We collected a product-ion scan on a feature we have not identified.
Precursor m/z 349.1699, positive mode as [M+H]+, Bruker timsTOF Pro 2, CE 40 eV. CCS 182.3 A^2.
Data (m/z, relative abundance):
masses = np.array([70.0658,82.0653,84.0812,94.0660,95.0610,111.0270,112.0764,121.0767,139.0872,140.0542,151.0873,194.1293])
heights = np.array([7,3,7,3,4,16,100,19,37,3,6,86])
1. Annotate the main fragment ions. 194.1293 C10H16N3O+; 139.0872 C7H11N2O+; 121.0767 C7H9N2+; 112.0764 C6H10NO+; 111.0270 C6H7S+
2. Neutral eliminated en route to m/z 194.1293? C7H9NOS
3. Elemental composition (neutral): C17H24N4O2S
4. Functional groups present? amide; tertiary amine; morpholine; thiophene; pyrazole
5. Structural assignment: Cc1cnn(CC2CN(CC(=O)NCCc3cccs3)CCO2)c1
